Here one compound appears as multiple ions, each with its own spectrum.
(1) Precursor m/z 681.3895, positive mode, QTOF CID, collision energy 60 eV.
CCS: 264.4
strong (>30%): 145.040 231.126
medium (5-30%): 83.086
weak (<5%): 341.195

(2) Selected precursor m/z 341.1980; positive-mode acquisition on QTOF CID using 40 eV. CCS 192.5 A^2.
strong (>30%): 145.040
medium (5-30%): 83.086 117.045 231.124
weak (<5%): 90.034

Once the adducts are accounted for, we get 340.1911 from 681.3895 as [2M+H]+, 340.1907 from 341.1980 as [M+H]+.
formula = C19H24N4O2
fragments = from the [2M+H]+ precursor, 231.126 C12H15N4O+; 145.040 C8H5N2O+; 83.086 C6H11+
smiles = O=C(c1ccc2[nH]cnc2c1)N1CCN(C(=O)C2CCCCC2)CC1
